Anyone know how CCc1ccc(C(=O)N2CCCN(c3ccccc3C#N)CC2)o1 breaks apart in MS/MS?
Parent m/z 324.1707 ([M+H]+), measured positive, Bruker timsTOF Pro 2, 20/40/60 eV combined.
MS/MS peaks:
+++ 30-100%: m/z 123.045 [C7H7O2+]
++ 5-30%: m/z 180.103 [C10H14NO2+]; 200.082 [C11H10N3O+]; 228.114 [C13H14N3O+]; 324.171 [C19H22N3O2+]
+ 0-5%: m/z 67.054 [C5H7+]; 108.021; 145.077 [C9H9N2+]
Collision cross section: 172.2
